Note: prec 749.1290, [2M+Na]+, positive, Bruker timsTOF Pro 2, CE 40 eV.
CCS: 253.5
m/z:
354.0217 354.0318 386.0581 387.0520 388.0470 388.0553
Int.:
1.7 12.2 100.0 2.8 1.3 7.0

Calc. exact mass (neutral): 363.0689. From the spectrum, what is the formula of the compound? C16H14FN3O4S. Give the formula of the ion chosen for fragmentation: C32H28F2N6NaO8S2+. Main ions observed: 386.0581 C16H14FN3NaO4S+, 354.0318 C15H10FN3NaO3S+. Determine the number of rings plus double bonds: 11. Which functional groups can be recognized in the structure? carboxylic acid; amide; methoxy; benzene ring; thiophene; pyrazole; aryl fluoride. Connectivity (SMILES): COCc1c(C(=O)Nc2ccn(CC(=O)O)n2)sc2cccc(F)c12.
